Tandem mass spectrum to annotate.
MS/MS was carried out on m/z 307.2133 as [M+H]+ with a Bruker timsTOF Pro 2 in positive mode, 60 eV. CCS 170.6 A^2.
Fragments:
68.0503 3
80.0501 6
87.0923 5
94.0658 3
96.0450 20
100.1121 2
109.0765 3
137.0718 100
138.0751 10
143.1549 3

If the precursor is [M+H]+, then M = 307.2133 - 1.0073 = 306.2060 Da.
My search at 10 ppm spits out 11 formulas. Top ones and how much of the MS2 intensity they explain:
C9H26N10S -0.8 ppm, 16%
C16H26N4O2 +1.5 ppm, 93%
C11H27ClN8 +4.3 ppm, 73%
C9H23FN10O +6.5 ppm, 29%
Assigned: C16H26N4O2; ppm error +1.5; rings + double bonds 6.
The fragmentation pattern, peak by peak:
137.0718 C7H9N2O+, loss of C9H18N2O
96.0450 C5H6NO+, loss of C11H21N3O
94.0658 C6H8N+, loss of C10H19N3O2
87.0923 C4H11N2+, loss of C12H16N2O2
80.0501 C5H6N+, loss of C11H21N3O2
Candidate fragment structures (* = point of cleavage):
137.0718 *Cc1c(C)nc(C)[nH]c1=O
87.0923 *N1CCN(*)CC1
The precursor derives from 2,6-dimethyl-5-{2-[4-(2-methylpropyl)piperazin-1-yl]-2-oxoethyl}-3,4-dihydropyrimidin-4-one (C16H26N4O2), SMILES C1CN(C(=O)Cc2c(C)nc(C)[nH]c2=O)CCN1CC(C)C.
